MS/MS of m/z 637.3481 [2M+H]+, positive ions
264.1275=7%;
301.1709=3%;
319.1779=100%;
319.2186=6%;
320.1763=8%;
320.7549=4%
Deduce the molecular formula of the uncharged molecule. C16H22N4O3. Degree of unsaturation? 8. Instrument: Bruker timsTOF Pro 2. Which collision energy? 20 eV. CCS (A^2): 241.6.
